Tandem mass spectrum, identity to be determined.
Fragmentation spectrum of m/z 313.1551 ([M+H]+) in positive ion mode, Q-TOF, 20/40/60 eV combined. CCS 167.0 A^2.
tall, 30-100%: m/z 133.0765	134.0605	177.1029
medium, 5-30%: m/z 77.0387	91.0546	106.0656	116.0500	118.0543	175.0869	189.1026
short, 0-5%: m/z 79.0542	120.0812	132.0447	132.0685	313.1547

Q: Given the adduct [M+H]+, what is the neutral mass? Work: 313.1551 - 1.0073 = 312.1478 Da.
Accurate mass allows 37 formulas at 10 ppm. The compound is C18H20N2O3 (+1.4 ppm, 10 rings plus double bonds).
Which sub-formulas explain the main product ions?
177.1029 C10H13N2O+, loss of C8H8O2
175.0869 C10H11N2O+, loss of C8H10O2
134.0605 C8H8NO+, loss of C10H13NO2
133.0765 C8H9N2+, loss of C10H12O3
116.0500 C8H6N+, loss of C10H15NO3
106.0656 C7H8N+, loss of C11H13NO3
91.0546 C7H7+, loss of C11H14N2O3; benzyl/tropylium
Putative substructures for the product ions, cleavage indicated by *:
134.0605 *C(=O)c1ccccc1NC
106.0656 *c1ccccc1NC
Thus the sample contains 2-(8-methoxy-2,3,4,5-tetrahydro-1,4-benzoxazepine-4-carbonyl)-N-methylaniline (C18H20N2O3), drawn as CNc1ccccc1C(=O)N1CCOc2cc(OC)ccc2C1.
